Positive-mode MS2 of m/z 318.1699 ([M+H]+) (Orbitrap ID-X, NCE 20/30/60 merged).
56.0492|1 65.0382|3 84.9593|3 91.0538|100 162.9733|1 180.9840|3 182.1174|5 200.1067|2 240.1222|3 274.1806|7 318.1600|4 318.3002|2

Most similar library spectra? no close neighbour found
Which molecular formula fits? C18H23NO4
Annotated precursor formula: C18H24NO4+
What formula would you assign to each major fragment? 274.1806 C17H24NO2+, 182.1174 C10H16NO2+, 91.0538 C7H7+, 65.0382 C5H5+
What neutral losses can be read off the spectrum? CO2 (carbon dioxide) to 274.1806
Enter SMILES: O=C(O)C1CC(C2CCN(C(=O)OCc3ccccc3)CC2)C1
